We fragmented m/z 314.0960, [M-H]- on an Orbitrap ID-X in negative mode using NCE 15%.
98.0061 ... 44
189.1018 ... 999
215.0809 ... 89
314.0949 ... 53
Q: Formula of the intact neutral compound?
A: C16H17N3O2S
Q: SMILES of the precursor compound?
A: CCNC(=O)C1Cc2ccccc2N1C(=O)Nc1cccs1
